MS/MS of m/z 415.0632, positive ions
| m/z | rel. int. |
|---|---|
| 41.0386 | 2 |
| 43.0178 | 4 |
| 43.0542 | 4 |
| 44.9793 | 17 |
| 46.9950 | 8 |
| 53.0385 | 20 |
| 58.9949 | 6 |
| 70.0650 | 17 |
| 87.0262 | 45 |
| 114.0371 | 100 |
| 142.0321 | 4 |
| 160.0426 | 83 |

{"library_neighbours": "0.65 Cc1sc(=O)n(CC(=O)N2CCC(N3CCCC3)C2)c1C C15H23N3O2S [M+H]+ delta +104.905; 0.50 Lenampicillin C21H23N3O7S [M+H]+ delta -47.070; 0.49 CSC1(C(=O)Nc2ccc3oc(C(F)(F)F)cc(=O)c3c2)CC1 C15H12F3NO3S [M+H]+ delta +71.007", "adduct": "[M+H]+", "candidate_formulas": "C16H18N2O7S2 (+0.9 ppm), C13H10F3N8O3P (-1.5 ppm), C24H12ClFN2O2 (-2.9 ppm), C12H9ClF6N8 (+3.9 ppm); 144 CHNOPSFCl formulas within 5 ppm", "formula": "C16H18N2O7S2", "fragments": "160.0426 C6H10NO2S+, 114.0371 C5H8NS+, 87.0262 C4H7S+, 70.0650 C4H8N+, 58.9949 C2H3S+, 53.0385 C4H5+, 46.9950 CH3S+, 44.9793 CHS+", "smiles": "CC1(C)SC2C(NC(=O)C(c3ccccc3)S(=O)(=O)O)C(=O)N2C1C(=O)O", "name": "Sulbenicillin", "instrument": "Orbitrap ID-X, MSn scans merged into one pseudo-MS2", "collision_energy": "merged NCE 15/20/40/60"}
